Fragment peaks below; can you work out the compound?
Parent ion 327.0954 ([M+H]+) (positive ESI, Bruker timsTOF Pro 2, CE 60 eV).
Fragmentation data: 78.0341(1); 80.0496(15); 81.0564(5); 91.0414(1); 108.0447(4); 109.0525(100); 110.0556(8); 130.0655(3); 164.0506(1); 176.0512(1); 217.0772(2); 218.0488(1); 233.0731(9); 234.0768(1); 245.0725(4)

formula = C15H13F3N2O3
smiles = Cn1ccc(C(=O)Nc2ccc(F)cc2OCC(F)F)cc1=O
name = N-[2-(2,2-difluoroethoxy)-4-fluorophenyl]-1-methyl-2-oxo-1,2-dihydropyridine-4-carboxamide
